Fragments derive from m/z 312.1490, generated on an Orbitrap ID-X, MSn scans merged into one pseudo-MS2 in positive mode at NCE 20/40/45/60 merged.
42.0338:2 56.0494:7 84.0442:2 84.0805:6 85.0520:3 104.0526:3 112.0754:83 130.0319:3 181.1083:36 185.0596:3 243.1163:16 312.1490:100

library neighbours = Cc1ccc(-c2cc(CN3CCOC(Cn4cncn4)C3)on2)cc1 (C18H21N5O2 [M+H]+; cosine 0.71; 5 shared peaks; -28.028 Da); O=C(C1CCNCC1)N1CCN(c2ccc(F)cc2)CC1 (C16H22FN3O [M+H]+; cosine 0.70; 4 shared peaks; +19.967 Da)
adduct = [M+H]+
neutral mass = 311.1416
candidate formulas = C13H21N5O2S (+0.4 ppm), C10H19F2N5O4 (+3.9 ppm), C8H16F3N9O (-4.1 ppm); 15 CHNOPSFCl formulas within 5 ppm
formula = C13H21N5O2S
smiles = O=C(C1CN(CCn2nccn2)CCO1)N1CCSCC1
